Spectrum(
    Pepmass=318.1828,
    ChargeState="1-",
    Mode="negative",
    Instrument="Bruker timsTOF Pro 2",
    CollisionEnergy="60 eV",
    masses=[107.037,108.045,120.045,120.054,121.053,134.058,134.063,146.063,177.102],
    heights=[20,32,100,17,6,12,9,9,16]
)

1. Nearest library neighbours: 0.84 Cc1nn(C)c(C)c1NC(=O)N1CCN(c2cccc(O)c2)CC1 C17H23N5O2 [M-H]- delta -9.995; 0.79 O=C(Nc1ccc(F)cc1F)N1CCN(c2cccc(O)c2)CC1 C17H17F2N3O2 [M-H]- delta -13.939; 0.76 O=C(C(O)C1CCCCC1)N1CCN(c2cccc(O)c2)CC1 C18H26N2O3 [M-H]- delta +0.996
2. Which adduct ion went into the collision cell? [M-H]-
3. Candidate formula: C17H25N3O3
4. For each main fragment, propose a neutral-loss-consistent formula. 177.102 C10H13N2O-, 134.063 C8H8NO-, 120.045 C7H6NO-, 108.045 C6H6NO-, 107.037 C6H5NO-
5. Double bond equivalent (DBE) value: 7
6. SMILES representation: CC1(C)OCCC1NC(=O)N1CCN(c2cccc(O)c2)CC1
